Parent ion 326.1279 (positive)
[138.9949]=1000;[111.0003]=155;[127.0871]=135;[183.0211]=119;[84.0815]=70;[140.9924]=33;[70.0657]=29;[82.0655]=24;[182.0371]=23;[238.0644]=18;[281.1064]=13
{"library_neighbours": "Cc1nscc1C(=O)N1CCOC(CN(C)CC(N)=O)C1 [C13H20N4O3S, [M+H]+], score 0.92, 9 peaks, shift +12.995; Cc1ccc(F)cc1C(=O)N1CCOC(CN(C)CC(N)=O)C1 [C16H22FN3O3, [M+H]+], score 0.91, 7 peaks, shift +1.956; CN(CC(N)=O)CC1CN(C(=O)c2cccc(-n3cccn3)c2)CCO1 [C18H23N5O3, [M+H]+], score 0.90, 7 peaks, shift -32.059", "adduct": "[M+H]+", "neutral_mass": "325.1193", "candidate_formulas": "C11H21F2N5S2 (-0.1 ppm), C15H20ClN3O3 (+4.0 ppm), C14H20N3O4P (+4.6 ppm), C13H22ClF2N3S (+4.7 ppm), C18H16FN3O2 (-6.2 ppm); 46 CHNOPSFCl formulas within 10 ppm", "formula": "C15H20ClN3O3", "fragments": "138.9949 C7H4ClO+; 127.0871 C6H11N2O+; 111.0003 C6H4Cl+", "rdbe": "7", "smiles": "CN(CC(N)=O)CC1CN(C(=O)c2cccc(Cl)c2)CCO1", "instrument": "Bruker timsTOF Pro 2", "collision_energy": "40 eV"}
